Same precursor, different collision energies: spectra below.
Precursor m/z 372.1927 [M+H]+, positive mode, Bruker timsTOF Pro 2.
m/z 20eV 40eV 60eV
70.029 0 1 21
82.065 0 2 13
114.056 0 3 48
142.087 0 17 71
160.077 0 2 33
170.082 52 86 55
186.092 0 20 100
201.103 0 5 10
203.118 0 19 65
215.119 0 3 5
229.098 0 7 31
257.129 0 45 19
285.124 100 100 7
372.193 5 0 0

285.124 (C16H17N2O3+) rules the low-energy spectrum, and 186.092 (C12H12NO+) rules the high-energy one.
Question: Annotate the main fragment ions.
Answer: 285.124 C16H17N2O3+, 257.129 C15H17N2O2+, 229.098 C13H13N2O2+, 203.118 C12H15N2O+, 201.103 C12H13N2O+, 186.092 C12H12NO+, 170.082 C8H12NO3+, 160.077 C10H10NO+
Question: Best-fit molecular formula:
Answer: C20H25N3O4
Question: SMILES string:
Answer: O=C(CCC(=O)N1CCC(c2nc3ccccc3o2)CC1)N1CCOCC1
